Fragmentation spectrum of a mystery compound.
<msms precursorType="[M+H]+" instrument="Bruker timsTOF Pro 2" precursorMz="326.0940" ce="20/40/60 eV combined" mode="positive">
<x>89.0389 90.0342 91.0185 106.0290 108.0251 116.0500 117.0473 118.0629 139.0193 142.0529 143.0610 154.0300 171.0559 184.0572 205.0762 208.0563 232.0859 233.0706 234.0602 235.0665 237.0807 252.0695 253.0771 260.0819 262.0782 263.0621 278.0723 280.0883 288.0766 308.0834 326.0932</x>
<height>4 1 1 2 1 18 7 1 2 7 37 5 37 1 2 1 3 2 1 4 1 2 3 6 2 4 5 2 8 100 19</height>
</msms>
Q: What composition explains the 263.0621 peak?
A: C16H8FN2O+
Q: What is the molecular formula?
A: C17H12FN3O3
Q: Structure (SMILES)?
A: O=C(O)c1ccc(F)c(NC(=O)c2cccc(-n3cccn3)c2)c1
